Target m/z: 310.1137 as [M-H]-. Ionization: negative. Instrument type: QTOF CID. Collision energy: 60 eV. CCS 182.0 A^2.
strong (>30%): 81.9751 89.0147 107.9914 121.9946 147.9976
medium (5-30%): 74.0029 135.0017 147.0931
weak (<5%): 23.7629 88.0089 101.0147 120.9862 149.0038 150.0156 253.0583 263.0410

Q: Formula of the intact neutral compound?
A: C16H17N5S
Q: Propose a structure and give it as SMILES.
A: c1nc(NCc2ccc(N3CCCC3)nc2)c2ccsc2n1
